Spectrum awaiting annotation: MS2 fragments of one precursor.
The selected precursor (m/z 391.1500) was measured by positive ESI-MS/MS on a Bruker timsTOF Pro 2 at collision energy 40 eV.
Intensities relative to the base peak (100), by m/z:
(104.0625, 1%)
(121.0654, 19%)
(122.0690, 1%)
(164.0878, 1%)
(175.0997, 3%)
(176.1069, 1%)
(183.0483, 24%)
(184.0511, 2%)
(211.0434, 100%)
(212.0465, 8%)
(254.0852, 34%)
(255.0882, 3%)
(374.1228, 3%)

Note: [M+H]+ assumed; M = 391.1500 - 1.0073 = 390.1427 Da.
Elemental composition C20H23FN2O3S (+3.5 ppm, RDBE 10), picked from 137 formulas within 10 ppm.
Formulas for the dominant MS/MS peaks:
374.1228 C20H21FNO3S+, loss of ammonia (H3N)
254.0852 C12H16NO3S+, loss of C8H8FN
211.0434 C10H11O3S+, loss of C10H13FN2
175.0997 C11H13NO+, loss of C9H11FNO2S
Interpreted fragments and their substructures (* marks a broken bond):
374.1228 *CCN(C(=O)c1cc(S(C)(=O)=O)cc(C)c1C)C(C*)c1cccc(F)c1
254.0852 *CCN(*)C(=O)c1cc(S(C)(=O)=O)cc(C)c1C
211.0434 *C(=O)c1cc(S(C)(=O)=O)cc(C)c1C
The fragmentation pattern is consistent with Cc1cc(S(C)(=O)=O)cc(C(=O)N2CCNCC2c2cccc(F)c2)c1C, formula C20H23FN2O3S.
Any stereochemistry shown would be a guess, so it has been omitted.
